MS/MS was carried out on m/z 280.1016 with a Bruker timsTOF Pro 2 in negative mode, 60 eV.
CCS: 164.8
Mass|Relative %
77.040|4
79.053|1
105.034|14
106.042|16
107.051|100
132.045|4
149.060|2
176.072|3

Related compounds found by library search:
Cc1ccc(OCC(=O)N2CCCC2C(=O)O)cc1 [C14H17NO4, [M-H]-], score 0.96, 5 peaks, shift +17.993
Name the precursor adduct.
[M-H]-
Give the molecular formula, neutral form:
C14H19NO3S
Name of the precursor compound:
4-(2-hydroxy-5-methylbenzoyl)-5-methyl-1lambda4,4-thiazepan-1-one
Structure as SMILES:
Cc1ccc(O)c(C(=O)N2CCS(=O)CCC2C)c1
